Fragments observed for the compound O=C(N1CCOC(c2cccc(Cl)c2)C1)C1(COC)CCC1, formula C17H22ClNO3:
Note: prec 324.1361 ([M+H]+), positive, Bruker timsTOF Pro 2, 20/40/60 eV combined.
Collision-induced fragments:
67.055 ... 8 C5H7+
95.050 ... 7 C6H7O+
99.081 ... 100 C6H11O+
127.076 ... 20 C7H11O2+
180.058 ... 5 C10H11ClN+
198.068 ... 4 C10H13ClNO+
292.112 ... 10 C16H19ClNO2+
324.137 ... 82 C17H23ClNO3+
CCS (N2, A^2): 176.8
